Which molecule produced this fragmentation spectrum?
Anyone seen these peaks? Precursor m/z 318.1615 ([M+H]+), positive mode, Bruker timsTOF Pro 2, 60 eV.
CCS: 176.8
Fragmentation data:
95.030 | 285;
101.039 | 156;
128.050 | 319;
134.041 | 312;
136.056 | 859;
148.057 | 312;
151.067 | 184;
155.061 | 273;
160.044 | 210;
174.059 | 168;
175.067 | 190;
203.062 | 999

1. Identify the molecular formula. C17H20FN3O2
2. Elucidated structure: Cc1c(C(=O)NCC2CCCOC2)cnn1-c1ccccc1F
